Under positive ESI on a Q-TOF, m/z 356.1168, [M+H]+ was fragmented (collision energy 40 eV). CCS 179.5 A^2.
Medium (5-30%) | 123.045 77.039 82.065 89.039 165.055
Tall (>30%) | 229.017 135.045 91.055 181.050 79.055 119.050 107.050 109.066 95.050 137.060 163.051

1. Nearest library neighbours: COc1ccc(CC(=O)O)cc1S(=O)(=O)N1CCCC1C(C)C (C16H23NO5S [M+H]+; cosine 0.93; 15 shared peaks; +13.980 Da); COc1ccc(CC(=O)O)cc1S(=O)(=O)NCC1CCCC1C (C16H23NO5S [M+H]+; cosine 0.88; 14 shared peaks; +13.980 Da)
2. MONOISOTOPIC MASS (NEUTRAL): 355.1090
3. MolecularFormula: C16H21NO6S
4. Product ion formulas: 229.017 C9H9O5S+, 135.045 C8H7O2+, 119.050 C8H7O+, 109.066 C7H9O+, 107.050 C7H7O+, 95.050 C6H7O+, 91.055 C7H7+, 79.055 C6H7+
5. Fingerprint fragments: 107.050 = hydroxybenzyl; 91.055 = benzyl/tropylium; 77.039 = phenyl
6. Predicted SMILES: COc1ccc(CC(=O)O)cc1S(=O)(=O)N1CCC2(CCO2)CC1
